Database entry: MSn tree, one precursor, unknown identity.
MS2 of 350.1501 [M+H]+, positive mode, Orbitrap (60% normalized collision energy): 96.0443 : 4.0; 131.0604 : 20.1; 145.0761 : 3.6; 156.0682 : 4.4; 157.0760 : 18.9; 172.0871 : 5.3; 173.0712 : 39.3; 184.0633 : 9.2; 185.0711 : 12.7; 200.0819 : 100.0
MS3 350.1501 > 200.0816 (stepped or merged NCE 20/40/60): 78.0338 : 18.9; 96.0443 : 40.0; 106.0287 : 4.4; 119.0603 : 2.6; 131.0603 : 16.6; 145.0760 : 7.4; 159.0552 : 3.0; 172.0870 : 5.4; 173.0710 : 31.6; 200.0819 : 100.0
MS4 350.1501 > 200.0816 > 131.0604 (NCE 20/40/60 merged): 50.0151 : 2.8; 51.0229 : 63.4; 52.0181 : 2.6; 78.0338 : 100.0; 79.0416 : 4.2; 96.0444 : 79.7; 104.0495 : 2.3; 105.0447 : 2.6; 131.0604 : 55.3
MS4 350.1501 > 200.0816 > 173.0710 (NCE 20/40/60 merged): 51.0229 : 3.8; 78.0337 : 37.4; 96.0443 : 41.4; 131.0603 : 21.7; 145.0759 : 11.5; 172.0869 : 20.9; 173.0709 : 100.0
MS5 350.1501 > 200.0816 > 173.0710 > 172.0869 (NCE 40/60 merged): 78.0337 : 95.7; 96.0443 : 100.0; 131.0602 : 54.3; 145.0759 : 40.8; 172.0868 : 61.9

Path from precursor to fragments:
C20H20N3O3+ -(C9H10O2)-> C11H10N3O+ -(C3H3NO)-> C8H7N2+
C20H20N3O3+ -(C9H10O2)-> C11H10N3O+ -(CHN)-> C10H9N2O+
- What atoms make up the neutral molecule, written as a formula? C20H19N3O3
- Give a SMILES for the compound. CC(Oc1ccccc1)C(=O)N1CCc2nc3ccccn3c(=O)c2C1
